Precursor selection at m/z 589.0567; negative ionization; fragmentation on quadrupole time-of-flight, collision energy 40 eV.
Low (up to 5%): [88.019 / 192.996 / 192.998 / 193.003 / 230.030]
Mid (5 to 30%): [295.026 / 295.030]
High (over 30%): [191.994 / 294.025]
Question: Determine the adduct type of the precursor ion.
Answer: [2M-H]-
Question: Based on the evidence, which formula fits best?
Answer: C10H11F2NO5S
Question: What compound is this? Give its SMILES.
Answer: c1(F)ccc(F)c(S(=O)(=O)NCC(C)(O)C(=O)O)c1
